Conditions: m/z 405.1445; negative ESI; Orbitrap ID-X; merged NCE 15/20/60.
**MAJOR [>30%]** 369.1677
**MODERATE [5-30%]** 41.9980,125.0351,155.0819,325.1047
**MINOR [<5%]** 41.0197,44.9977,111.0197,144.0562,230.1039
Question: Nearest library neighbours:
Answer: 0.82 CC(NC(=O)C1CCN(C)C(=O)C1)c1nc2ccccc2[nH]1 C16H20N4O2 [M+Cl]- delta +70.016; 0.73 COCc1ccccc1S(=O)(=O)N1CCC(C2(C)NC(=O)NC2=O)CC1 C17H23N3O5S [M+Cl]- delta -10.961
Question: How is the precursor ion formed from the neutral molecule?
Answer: [M+Cl]-
Question: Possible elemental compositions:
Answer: C18H22N6O3 (-0.6 ppm), C26H26S (-1.1 ppm), C13H22F4N6O2 (+2.9 ppm), C15H28F2N2O4S (+3.5 ppm); 37 CHNOPSFCl formulas within 5 ppm
Question: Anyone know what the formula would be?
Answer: C18H22N6O3
Question: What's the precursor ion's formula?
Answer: C18H22ClN6O3-
Question: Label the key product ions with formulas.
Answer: 369.1677 C18H21N6O3-, 325.1047 C15H13N6O3-, 230.1039 C11H12N5O-, 144.0562 C8H6N3-, 41.9980 CNO-
Question: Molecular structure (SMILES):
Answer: CCC1(CC)NC(=O)N(CC(=O)NCc2ccnc(-n3ccnc3)c2)C1=O
Question: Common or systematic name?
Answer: 2-(4,4-diethyl-2,5-dioxoimidazolidin-1-yl)-N-{[2-(1H-imidazol-1-yl)pyridin-4-yl]methyl}acetamide
